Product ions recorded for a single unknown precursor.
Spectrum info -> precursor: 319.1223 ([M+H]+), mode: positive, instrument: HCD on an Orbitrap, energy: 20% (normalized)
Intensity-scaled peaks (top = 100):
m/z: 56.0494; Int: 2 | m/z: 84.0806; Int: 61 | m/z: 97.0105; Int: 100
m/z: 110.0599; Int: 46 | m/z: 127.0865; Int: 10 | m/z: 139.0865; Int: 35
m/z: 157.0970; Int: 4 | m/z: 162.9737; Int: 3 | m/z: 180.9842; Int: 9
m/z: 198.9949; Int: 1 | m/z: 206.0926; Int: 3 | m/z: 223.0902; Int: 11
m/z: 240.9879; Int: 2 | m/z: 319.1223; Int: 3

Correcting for [M+H]+, the parent compound comes out at 319.1223 - 1.0073 = 318.1150 Da.
29 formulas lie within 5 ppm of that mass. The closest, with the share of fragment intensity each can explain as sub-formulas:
C15H18N4O2S -0.1 ppm, 95%
C14H20ClFN2O3 +1.2 ppm, 59%
C10H19ClN8S +2.6 ppm, 60%
C12H19FN4O3S -3.7 ppm, 96%
C10H18F4N4OS +4.0 ppm, 90%
Equal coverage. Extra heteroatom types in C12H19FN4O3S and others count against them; C15H18N4O2S stands (-0.1 ppm, RDBE 9).
Observed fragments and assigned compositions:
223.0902 C11H15N2OS+, loss of C4H4N2O
206.0926 C10H12N3O2+, loss of C5H7NS
157.0970 C7H13N2O2+, loss of C8H6N2S
139.0865 C7H11N2O+, loss of C8H8N2OS
127.0865 C6H11N2O+, loss of C9H8N2OS
110.0599 C6H8NO+, loss of C9H11N3OS
97.0105 C5H5S+, loss of C10H14N4O2
84.0806 C5H10N+, loss of C10H9N3O2S; tetrahydropyridinium (piperidine type)
Proposed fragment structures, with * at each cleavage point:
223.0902 *C1CCN(C(=O)NCc2cccs2)CC1
206.0926 *C(=O)N1CCC(Oc2cnccn2)CC1
157.0970 *CNC(=O)N1CCC(O*)CC1
139.0865 *CNC(=O)N1CCC(*)CC1
Taken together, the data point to O=C(NCc1cccs1)N1CCC(Oc2cnccn2)CC1 (C15H18N4O2S).
